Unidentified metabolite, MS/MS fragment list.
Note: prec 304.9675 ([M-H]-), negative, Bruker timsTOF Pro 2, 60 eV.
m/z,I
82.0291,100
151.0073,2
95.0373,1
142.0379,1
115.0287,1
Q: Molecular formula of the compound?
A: C9H8Cl2N4O2S
Q: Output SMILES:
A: O=S(=O)(Cc1c(Cl)cccc1Cl)Nc1nnc[nH]1
Q: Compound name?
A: 1-(2,6-dichlorophenyl)-N-(4H-1,2,4-triazol-3-yl)methanesulfonamide
